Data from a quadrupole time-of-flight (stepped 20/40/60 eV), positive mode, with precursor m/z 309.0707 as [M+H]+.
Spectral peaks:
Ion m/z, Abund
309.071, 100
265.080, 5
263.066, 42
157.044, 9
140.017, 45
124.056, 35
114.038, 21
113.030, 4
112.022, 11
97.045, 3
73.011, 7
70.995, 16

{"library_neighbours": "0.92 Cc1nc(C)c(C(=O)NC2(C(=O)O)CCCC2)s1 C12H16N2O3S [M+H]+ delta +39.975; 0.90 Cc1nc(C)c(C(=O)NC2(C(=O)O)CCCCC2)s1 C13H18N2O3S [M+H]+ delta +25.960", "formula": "C14H13FN2O3S", "groups": "carboxylic acid; amide; benzene ring; thiazole; aryl fluoride", "smiles": "Cc1nc(C)c(C(=O)NC(C(=O)O)c2ccccc2F)s1"}
